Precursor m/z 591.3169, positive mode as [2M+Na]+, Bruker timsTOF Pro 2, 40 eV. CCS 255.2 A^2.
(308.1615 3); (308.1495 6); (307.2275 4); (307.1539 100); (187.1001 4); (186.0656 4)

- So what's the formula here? C16H20N4O
- Elemental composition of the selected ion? C32H40N8NaO2+
- Which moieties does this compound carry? amide; benzene ring
- Elucidated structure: Cc1nnc(-c2ccc(C(=O)NC3(C(C)C)CC3)cc2)[nH]1
